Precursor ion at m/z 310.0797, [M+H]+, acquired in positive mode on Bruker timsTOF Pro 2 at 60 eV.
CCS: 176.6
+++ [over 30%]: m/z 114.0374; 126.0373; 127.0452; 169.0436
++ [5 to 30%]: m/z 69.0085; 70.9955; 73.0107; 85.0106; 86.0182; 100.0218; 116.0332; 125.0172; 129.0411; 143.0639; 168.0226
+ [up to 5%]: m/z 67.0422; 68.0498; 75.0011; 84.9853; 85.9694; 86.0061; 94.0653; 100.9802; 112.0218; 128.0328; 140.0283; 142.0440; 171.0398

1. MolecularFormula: C12H15N5OS2
2. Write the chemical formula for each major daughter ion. 169.0436 C7H9N2OS+, 168.0226 C6H6N3OS+, 143.0639 C6H11N2S+, 127.0452 C6H9NS+, 126.0373 C6H8NS+, 114.0374 C5H8NS+, 100.0218 C4H6NS+, 69.0085 C2HN2O+
3. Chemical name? 1-(5-cyclopropyl-1,3,4-thiadiazol-2-yl)-3-[(2,4-dimethyl-1,3-thiazol-5-yl)methyl]urea
4. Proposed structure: Cc1nc(C)c(CNC(=O)Nc2nnc(C3CC3)s2)s1
